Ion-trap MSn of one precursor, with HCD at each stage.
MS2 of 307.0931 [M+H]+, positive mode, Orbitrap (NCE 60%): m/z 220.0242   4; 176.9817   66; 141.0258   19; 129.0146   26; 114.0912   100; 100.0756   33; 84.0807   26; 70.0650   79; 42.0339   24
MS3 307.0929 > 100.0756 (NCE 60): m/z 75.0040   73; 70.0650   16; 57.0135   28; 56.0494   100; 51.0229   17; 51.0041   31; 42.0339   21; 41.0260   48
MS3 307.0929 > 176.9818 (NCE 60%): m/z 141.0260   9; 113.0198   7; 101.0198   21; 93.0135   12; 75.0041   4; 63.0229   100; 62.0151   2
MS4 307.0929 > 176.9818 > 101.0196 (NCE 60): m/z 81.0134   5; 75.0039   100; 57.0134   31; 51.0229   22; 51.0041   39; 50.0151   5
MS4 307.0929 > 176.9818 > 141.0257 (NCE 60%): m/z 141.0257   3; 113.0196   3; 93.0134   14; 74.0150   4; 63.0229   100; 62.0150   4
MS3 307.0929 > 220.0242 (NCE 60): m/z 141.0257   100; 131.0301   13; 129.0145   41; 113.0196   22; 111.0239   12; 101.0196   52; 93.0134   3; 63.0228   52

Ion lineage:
C12H17F2N2O3S+ -(C7H7F2NO2S)-> C5H10NO+
C12H17F2N2O3S+ -(C6H14N2O)-> C6H3F2O2S+
C12H17F2N2O3S+ -(C4H9NO)-> C8H8F2NO2S+
formula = C12H16F2N2O3S
smiles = O=S(=O)(NCCN1CCOCC1)c1c(F)cccc1F
name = 2,6-difluoro-N-[2-(4-morpholinyl)ethyl]benzenesulfonamide
